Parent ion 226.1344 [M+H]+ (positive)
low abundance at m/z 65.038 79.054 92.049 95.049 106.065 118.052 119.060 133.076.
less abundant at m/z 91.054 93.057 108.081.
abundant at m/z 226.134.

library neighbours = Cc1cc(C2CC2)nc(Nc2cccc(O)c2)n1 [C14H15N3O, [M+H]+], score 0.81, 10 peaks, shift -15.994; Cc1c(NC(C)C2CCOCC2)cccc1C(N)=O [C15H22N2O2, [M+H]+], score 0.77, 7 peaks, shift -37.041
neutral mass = 225.1266
formula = C14H15N3
fragments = 119.060 C7H7N2+, 118.052 C7H6N2+, 93.057 C6H7N+, 92.049 C6H6N+, 79.054 C6H7+
groups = aniline nitrogen; benzene ring; pyrimidine
smiles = Cc1cc(C2CC2)nc(Nc2ccccc2)n1
name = Cyprodinil
instrument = Orbitrap ID-X
collision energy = stepped or merged NCE 20/60
